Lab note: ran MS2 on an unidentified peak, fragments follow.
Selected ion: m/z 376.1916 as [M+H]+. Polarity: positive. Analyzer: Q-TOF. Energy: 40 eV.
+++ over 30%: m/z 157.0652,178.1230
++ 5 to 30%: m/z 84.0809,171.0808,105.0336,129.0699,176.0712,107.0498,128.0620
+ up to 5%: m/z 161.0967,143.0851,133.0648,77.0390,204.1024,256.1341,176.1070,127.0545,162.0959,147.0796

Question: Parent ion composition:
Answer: C24H26NO3+
Question: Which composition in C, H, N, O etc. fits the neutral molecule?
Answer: C24H25NO3
Question: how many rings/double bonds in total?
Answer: 13
Question: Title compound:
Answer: 1-[4-(4-hydroxyphenyl)piperidin-1-yl]-3-(5-phenylfuran-2-yl)propan-1-one
Question: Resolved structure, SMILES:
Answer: c1(O)ccc(C2CCN(C(=O)CCc3ccc(-c4ccccc4)o3)CC2)cc1
